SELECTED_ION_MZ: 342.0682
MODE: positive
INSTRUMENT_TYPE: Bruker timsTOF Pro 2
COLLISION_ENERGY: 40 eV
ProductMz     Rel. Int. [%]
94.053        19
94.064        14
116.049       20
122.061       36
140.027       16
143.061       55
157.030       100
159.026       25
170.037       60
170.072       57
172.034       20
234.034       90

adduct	[M+H]+
candidate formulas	C14H16ClN3O3S (+2.4 ppm), C9H16ClF4N3O2S (+6.3 ppm), C16H17Cl2NO3 (+7.0 ppm), C13H15ClF3NO4 (-9.5 ppm); 106 CHNOPSFCl formulas within 10 ppm
formula	C14H16ClN3O3S
precursor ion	C14H17ClN3O3S+
fragments	140.027 C7H7ClN+; 122.061 C7H8NO+; 94.064 C6H8N+; 94.053 C5H6N2+
rdbe	8
smiles	O=S(=O)(Nc1cccc(CO)c1Cl)c1ccnn1C1CCC1
